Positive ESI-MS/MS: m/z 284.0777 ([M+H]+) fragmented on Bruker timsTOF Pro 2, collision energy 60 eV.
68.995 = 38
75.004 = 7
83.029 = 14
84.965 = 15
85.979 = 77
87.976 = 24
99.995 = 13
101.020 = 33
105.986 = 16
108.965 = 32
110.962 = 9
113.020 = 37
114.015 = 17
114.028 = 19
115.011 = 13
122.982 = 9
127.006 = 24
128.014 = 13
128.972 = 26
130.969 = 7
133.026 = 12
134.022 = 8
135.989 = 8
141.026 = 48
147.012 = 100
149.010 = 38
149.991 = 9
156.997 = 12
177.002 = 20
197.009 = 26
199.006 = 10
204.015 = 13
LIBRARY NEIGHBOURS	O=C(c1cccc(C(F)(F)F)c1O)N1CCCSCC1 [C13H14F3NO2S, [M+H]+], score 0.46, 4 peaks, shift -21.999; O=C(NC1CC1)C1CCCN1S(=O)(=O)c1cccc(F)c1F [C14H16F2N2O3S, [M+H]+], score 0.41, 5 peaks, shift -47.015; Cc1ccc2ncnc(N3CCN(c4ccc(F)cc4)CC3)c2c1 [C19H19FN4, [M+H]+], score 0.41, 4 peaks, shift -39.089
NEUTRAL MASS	283.0699
CANDIDATE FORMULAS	C12H17Cl2F2N (-0.7 ppm), C10H13ClF3N3O (+1.8 ppm), C8H9F4N5O2 (+4.2 ppm), C11H16F3NS2 (+9.9 ppm); 32 CHNOPSFCl formulas within 10 ppm
FORMULA	C10H13ClF3N3O
SMILES	CCCNC(=O)Cn1nc(C(F)(F)F)c(Cl)c1C
